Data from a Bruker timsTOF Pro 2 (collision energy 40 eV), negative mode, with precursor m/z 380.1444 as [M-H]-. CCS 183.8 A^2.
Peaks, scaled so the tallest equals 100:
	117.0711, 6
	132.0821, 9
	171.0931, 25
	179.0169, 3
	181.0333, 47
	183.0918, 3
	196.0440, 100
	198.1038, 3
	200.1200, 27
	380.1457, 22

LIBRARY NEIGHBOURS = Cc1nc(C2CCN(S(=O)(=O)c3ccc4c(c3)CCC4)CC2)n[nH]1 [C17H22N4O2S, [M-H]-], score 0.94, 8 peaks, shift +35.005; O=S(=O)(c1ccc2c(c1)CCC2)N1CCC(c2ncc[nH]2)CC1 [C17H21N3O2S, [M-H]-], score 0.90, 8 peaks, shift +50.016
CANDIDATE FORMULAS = C16H26F3N3S2 (-0.9 ppm), C15H29Cl2N5S (-1.0 ppm), C21H23N3O2S (+1.5 ppm); 92 CHNOPSFCl formulas within 10 ppm
FORMULA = C21H23N3O2S
GROUPS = sulfonamide, benzene ring, piperidine, imidazole
SMILES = O=S(=O)(c1ccc2c(c1)CCC2)N1CCC(c2nc3ccccc3[nH]2)CC1
